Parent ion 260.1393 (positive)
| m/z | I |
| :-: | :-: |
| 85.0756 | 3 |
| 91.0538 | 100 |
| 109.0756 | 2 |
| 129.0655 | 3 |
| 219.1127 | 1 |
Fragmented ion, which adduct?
[M+H]+
Formulas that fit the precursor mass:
C14H17N3O2 (-0.2 ppm), C6H19ClFN7O (-1.3 ppm), C11H21ClF3N (+2.2 ppm), C9H20F3N3S (-3.8 ppm); 8 CHNOPSFCl formulas within 5 ppm
Determine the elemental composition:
C14H17N3O2
Peak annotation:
129.0655 C5H9N2O2+; 91.0538 C7H7+
Assigned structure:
O(Cc1ccccc1)C(=O)N1CCNC(CC#N)C1
Instrument:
Orbitrap ID-X
CE:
NCE 30%
